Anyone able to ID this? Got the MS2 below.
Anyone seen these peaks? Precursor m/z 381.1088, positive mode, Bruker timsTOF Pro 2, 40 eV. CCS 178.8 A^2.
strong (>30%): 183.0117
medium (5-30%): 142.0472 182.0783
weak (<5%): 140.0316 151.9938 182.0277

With [M+H]+ as the ion type, we get M = 381.1088 - 1.0073 = 380.1015.
Exam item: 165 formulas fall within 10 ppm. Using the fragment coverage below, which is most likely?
C13H16N8O4S 0.0 ppm, 100%
C18H16ClF3N4 -0.1 ppm, 100%
C13H13F5N6O2 -1.3 ppm, 100%
C18H18F2N2O3S +2.4 ppm, 100%
C18H18F2N2O3S and C13H16N8O4S explain the fragments about equally well. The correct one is C18H18F2N2O3S (+2.4 ppm, RDBE 10).
Explaining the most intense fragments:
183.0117 C8H7O3S+, loss of C10H12F2N2
182.0783 C10H10F2N+, loss of C8H9NO3S
142.0472 C7H6F2N+, loss of C11H13NO3S
140.0316 C7H4F2N+, loss of C11H15NO3S
Annotated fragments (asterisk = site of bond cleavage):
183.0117 *C(=O)c1ccccc1S(C)(=O)=O
182.0783 *C1CCN(c2c(F)cccc2F)C1
It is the C18H18F2N2O3S compound drawn as c1ccc(C(=O)NC2CCN(c3c(F)cccc3F)C2)c(S(C)(=O)=O)c1.
Note: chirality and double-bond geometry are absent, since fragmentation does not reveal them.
